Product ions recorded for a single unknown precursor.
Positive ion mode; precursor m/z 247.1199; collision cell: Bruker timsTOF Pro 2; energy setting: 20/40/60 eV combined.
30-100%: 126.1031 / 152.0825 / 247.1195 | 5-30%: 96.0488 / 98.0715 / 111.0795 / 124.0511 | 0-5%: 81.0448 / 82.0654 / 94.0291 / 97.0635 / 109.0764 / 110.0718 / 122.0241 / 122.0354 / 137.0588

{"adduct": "[M+H]+", "neutral_mass": "246.1117", "precursor_ion": "C12H15N4O2+", "fragments": "152.0825 C7H10N3O+; 126.1031 C6H12N3+; 124.0511 C5H6N3O+", "formula": "C12H14N4O2", "rdbe": "8", "groups": "amide; pyridine; pyrazole", "smiles": "CCc1cc(NC(=O)c2ncccc2O)n(C)n1"}
